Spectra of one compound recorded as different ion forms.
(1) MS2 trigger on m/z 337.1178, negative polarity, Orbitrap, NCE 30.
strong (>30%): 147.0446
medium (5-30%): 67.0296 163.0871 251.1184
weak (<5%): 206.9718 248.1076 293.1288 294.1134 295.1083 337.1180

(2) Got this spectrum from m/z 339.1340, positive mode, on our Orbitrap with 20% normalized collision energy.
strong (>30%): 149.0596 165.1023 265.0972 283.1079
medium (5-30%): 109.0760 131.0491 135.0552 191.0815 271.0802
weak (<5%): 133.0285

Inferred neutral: 338.1251 from 337.1178 as [M-H]-, 338.1267 from 339.1340 as [M+H]+
1. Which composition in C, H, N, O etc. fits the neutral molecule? C19H18N2O4
2. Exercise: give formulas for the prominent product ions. from the [M-H]- precursor, 295.1083 C17H15N2O3-; 293.1288 C18H17N2O2-; 251.1184 C16H15N2O-; 163.0871 C9H11N2O-; 147.0446 C9H7O2-
3. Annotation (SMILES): CCC(=O)Nc1ccc(NC(=O)CC2OC(=O)c3ccccc32)cc1
